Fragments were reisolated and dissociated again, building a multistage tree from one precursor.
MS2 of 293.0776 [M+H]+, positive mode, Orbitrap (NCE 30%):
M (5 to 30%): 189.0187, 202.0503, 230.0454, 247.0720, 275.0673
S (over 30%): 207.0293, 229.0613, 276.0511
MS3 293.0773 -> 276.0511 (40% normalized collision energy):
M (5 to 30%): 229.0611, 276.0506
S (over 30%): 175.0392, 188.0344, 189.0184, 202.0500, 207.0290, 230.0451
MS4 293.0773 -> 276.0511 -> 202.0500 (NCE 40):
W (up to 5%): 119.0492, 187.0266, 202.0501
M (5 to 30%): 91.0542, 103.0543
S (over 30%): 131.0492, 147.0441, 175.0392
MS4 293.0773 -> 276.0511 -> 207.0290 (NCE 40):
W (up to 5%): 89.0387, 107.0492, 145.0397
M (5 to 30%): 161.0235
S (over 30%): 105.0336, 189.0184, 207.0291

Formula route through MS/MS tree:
C13H13N2O6+ -(H3N)-> C13H10NO6+ -(C2H2O3)-> C11H8NO3+
Give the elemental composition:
C13H12N2O6
What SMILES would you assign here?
NC(CNC(=O)c1cc2ccc(O)cc2oc1=O)C(=O)O
Known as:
HADA
